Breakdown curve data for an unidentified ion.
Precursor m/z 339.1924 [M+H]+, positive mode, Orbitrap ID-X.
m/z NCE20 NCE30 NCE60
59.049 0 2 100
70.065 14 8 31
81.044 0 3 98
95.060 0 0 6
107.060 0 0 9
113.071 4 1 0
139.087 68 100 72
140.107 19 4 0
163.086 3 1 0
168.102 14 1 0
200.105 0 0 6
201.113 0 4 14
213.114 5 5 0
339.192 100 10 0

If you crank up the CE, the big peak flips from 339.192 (C18H23N6O+) to 59.049 (C3H7O+).
Fragments: 201.113 C11H13N4+, 139.087 C7H11N2O+, 81.044 C4H5N2+, 59.049 C3H7O+
Formula: C18H22N6O
Smiles: COCCn1cc(CNc2nc(-c3cccnc3)nc(C)c2C)cn1
